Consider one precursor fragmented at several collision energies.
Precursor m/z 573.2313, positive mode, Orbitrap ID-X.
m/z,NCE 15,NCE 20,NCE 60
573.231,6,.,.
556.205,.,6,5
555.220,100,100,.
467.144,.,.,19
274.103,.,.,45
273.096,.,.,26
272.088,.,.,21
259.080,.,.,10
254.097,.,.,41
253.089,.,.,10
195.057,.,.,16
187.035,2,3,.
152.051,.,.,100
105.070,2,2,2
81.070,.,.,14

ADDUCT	[M+H]+
FRAGMENTS	555.220 C32H29F2N4O3+; 195.057 C9H8FN2O2+; 81.070 C6H9+
FORMULA	C32H30F2N4O4
CLASS	Organoheterocyclic compounds > Indoles and derivatives > Carbazoles
SMILES	Cc1c(-c2c(F)cc(C(N)=O)c3[nH]c4c(c23)CCC(C(C)(C)O)C4)cccc1-n1c(=O)c2cccc(F)c2n(C)c1=O
